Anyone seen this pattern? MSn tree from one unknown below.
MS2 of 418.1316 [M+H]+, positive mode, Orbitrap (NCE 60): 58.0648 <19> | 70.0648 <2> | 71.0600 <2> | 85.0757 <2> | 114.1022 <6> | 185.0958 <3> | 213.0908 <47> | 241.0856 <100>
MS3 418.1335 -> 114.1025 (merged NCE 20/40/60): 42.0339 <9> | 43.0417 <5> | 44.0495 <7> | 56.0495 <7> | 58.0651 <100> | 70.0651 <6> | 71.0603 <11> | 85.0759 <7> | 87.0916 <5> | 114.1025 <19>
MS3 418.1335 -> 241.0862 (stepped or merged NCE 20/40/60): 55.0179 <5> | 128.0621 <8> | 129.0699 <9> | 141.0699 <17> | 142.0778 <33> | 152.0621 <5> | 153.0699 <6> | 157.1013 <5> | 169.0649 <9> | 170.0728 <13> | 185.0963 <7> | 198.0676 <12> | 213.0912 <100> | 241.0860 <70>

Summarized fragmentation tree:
C21H24NO6S+ -(C6H11NO3S)-> C15H13O3+
Neutral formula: C21H23NO6S
Identify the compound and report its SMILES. Cc1coc2c1c(C)cc1oc(=O)c(CC(=O)NC3(C)CCS(=O)(=O)C3)c(C)c12
Proposed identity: N-(3-methyl-1,1-dioxidotetrahydro-3-thienyl)-2-(3,4,9-trimethyl-7-oxo-7H-furo[2,3-f]chromen-8-yl)acetamide
